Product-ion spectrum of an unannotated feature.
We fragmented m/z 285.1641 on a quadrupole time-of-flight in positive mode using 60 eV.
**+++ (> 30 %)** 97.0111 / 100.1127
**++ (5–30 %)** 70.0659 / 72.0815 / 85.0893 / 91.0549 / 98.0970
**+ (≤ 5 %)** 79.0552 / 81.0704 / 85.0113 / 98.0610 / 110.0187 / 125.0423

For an [M+H]+ ion, the uncharged species has mass 285.1641 - 1.0073 = 284.1568 Da.
Even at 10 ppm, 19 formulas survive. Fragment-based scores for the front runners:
C14H24N2O2S +3.4 ppm, 100%
C11H23ClF2N4 -3.9 ppm, 92%
C16H22F2O2 -6.9 ppm, 56%
C11H22F2N2O4 +7.2 ppm, 95%
Fragments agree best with C14H24N2O2S, which has 4 rings plus double bonds and a +3.4 ppm error.
MS2 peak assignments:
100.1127 C6H14N+, loss of C8H11NO2S
97.0111 C5H5S+, loss of C9H20N2O2
85.0893 C5H11N+, loss of C9H14NO2S
72.0815 C4H10N+, loss of C10H15NO2S
70.0659 C4H8N+, loss of C10H17NO2S
Likely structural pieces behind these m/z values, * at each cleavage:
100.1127 *N(CC)CC(*)(C)C
97.0111 *Cc1ccsc1
Record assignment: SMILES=CCN(CC(C)(C)O)C(=O)NC(C)Cc1ccsc1; formula=C14H24N2O2S
